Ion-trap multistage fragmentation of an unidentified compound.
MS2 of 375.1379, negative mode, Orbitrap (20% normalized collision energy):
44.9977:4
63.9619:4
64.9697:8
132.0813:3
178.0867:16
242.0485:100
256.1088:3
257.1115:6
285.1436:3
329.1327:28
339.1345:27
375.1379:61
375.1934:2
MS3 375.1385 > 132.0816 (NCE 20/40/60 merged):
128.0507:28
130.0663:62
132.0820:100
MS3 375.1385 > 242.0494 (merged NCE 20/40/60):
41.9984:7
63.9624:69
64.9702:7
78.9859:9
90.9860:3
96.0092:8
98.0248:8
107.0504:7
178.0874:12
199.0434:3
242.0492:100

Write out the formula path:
C19H23N2O4S- -(C10H13NO4S)-> C9H10N-
C19H23N2O4S- -(C9H11N)-> C10H12NO4S-
Adduct: [M-H]-
Formula: C19H24N2O4S
Smiles: C1CCN(C(=O)CNC(=O)C2CC23CCS(=O)(=O)CC3)c2ccccc21
